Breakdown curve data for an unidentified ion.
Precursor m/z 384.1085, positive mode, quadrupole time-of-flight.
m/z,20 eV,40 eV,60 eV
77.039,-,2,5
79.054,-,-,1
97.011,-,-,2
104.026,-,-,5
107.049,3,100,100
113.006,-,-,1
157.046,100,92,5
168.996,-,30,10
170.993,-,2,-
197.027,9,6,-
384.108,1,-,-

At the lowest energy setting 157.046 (C8H7F2O+) is the base peak; at the highest, 107.049 (C7H7O+) is.
1. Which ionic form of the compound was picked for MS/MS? [M+H]+
2. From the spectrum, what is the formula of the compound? C18H19F2NO4S
3. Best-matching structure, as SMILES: CCS(=O)(=O)c1ccccc1C(=O)N(C)Cc1ccc(OC(F)F)cc1
